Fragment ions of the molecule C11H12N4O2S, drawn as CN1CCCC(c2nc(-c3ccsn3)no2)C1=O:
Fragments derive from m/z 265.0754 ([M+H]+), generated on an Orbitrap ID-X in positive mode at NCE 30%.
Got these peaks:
mz,intensity,formula
44.0493,19,C2H6N+
62.0182,56,
83.0488,19,C5H7O+
84.0804,33,C5H10N+
112.0753,41,C6H10NO+
126.0116,41,C4H4N3S+
140.0703,100,
